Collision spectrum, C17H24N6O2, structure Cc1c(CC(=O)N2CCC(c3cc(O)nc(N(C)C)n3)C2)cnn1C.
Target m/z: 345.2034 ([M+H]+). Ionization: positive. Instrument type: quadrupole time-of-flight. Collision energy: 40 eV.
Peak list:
mz,intensity
345.2024,3
209.1406,41
207.1244,3
192.1134,10
180.1140,46
178.0987,32
166.0985,2
164.0833,2
137.0717,3
122.0610,3
114.0672,2
110.0613,7
109.0770,100
